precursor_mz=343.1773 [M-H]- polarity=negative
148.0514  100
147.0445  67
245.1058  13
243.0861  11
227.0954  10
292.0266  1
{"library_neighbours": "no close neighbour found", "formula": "C18H24N4O3", "precursor_ion": "C18H23N4O3-", "fragments": "245.1058 C12H13N4O2-, 227.0954 C12H11N4O-, 148.0514 C7H6N3O-", "groups": "amide, benzene ring, pyrrolidine, imidazole", "smiles": "CC(C)(C)CC(=O)N1CCCC1C(=O)Nc1ccc2[nH]c(=O)[nH]c2c1", "instrument": "Bruker timsTOF Pro 2", "collision_energy": "60 eV", "ccs": "199.8"}
